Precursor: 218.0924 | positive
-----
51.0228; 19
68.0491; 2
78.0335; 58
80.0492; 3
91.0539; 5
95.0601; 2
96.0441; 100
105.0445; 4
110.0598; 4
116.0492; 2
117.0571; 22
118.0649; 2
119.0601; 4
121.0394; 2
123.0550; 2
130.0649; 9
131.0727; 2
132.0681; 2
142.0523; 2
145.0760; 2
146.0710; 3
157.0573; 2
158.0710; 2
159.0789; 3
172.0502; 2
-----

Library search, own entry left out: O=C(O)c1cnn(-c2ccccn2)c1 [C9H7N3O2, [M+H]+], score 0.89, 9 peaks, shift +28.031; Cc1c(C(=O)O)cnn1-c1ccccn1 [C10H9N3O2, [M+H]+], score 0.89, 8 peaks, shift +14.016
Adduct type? [M+H]+
Composition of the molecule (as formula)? C11H11N3O2
Please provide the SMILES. c1ccc(-n2ncc(C(=O)O)c2CC)nc1
Instrument: Orbitrap ID-X
Collision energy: NCE 60
